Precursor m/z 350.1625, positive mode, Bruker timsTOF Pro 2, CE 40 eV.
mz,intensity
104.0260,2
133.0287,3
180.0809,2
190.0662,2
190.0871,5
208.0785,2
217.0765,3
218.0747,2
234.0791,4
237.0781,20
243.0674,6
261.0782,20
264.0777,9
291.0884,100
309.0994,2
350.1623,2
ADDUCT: [M+H]+
NEUTRAL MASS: 349.1539
FORMULA: C19H19N5O2
FRAGMENTS: 291.0884 C16H11N4O2+, 261.0782 C15H9N4O+, 243.0674 C15H7N4+, 190.0871 C11H12NO2+
SMILES: CCN(C)C(=O)c1cccc(C(=O)Nc2cccc(-n3cnnc3)c2)c1
